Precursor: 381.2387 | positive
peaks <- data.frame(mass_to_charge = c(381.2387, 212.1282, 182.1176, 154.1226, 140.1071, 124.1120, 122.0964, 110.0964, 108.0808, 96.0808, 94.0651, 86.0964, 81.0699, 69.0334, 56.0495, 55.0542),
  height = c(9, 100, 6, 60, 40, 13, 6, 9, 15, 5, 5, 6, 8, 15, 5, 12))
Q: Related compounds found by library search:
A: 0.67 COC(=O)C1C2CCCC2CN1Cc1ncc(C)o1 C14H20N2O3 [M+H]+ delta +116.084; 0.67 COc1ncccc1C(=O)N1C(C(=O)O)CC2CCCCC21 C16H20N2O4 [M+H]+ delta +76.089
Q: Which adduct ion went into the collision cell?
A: [M+H]+
Q: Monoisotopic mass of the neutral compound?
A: 380.2311
Q: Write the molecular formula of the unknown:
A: C20H32N2O5
Q: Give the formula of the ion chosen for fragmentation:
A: C20H33N2O5+
Q: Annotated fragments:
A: 212.1282 C11H18NO3+, 154.1226 C9H16NO+, 140.1071 C8H14NO+, 108.0808 C7H10N+, 69.0334 C4H5O+
Q: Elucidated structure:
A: CC1(C)CN(C(=O)COCC(=O)N2CC(C)(C)C3COCC32)C2COCC21
Q: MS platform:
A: Orbitrap ID-X, MSn scans merged into one pseudo-MS2
Q: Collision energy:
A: merged NCE 20/40/45/60
